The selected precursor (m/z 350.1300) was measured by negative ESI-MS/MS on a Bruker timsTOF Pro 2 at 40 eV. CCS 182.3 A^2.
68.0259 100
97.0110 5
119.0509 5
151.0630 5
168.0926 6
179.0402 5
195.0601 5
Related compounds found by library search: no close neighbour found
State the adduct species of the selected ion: [M+HCOO]-
Calc. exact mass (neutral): 305.1310
Possible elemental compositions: C14H19N5OS (+2.5 ppm), C13H23NO5S (+6.9 ppm), C16H17F2N3O (-7.1 ppm), C14H16FN5O2 (+9.8 ppm); 27 CHNOPSFCl formulas within 10 ppm
So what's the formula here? C14H19N5OS
Write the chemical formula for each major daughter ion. 195.0601 C9H11N2OS-, 151.0630 C6H7N4O-, 97.0110 C5H5S-, 68.0259 C2H2N3-
Please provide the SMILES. CC(Cn1cncn1)NC(=O)NC1CCCc2sccc21
Name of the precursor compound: 1-(4,5,6,7-tetrahydro-1-benzothiophen-4-yl)-3-[1-(1H-1,2,4-triazol-1-yl)propan-2-yl]urea
